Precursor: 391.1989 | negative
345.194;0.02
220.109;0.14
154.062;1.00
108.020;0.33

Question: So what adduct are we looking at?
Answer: [M+HCOO]-
Question: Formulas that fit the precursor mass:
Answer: C18H26N4O3 (+0.6 ppm), C13H27ClN8O (+3.1 ppm), C17H31ClN2O3 (-4.7 ppm); 28 CHNOPSFCl formulas within 10 ppm
Question: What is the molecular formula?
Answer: C18H26N4O3
Question: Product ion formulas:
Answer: 220.109 C11H14N3O2-; 154.062 C6H8N3O2-; 108.020 C4H2N3O-
Question: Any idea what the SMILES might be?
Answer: CCOC(=O)c1c[nH]n(C2CCN(C(=O)C3CC=CCC3)CC2)c1=N
Question: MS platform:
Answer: Bruker timsTOF Pro 2
Question: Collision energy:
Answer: 40 eV
Question: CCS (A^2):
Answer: 204.9
